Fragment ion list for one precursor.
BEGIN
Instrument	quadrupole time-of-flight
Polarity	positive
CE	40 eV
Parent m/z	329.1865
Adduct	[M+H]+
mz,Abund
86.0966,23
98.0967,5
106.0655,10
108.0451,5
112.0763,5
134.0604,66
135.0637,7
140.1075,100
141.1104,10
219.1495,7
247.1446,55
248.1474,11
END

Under [M+H]+, neutral M equals 329.1865 - 1.0073 = 328.1792 Da.
Accurate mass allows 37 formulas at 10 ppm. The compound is C19H24N2O3 (+1.6 ppm, 9 rings plus double bonds).
Working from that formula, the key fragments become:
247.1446 C14H19N2O2+, loss of C5H6O
219.1495 C13H19N2O+, loss of C6H6O2
140.1075 C8H14NO+, loss of C11H11NO2
134.0604 C8H8NO+, loss of C11H17NO2
112.0763 C6H10NO+, loss of C13H15NO2
106.0655 C7H8N+, loss of C12H17NO3
86.0966 C5H12N+, loss of C14H13NO3
Fragment-to-structure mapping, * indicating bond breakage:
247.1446 *N1CC(C(=O)N2CCCCC2)Oc2ccccc21
140.1075 *CC(*)C(=O)N1CCCCC1
134.0604 *C1CN(*)c2ccccc2O1
112.0763 *C(=O)N1CCCCC1
Taken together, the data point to O=C(C1CN(C(=O)C2CCC2)c2ccccc2O1)N1CCCCC1 (C19H24N2O3).
